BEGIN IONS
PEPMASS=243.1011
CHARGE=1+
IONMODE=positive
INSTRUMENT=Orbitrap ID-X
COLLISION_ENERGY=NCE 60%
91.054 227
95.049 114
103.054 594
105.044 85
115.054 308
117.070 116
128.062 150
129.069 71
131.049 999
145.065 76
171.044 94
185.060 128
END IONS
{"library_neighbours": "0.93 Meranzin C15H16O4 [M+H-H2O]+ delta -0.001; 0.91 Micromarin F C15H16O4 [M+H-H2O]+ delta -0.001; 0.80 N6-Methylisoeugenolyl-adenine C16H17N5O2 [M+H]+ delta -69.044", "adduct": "[M+H-2H2O]+", "formula": "C15H18O5", "fragments": "185.060 C12H9O2+, 171.044 C11H7O2+, 145.065 C10H9O+, 131.049 C9H7O+, 117.070 C9H9+, 115.054 C9H7+, 103.054 C8H7+, 91.054 C7H7+", "class": "Coumarins and derivatives", "np_class": "Shikimates and Phenylpropanoids / Coumarins / Simple coumarins", "smiles": "COc1ccc2ccc(=O)oc2c1CC(O)C(C)(C)O", "name": "Meranzin", "main_family": "Rutaceae"}
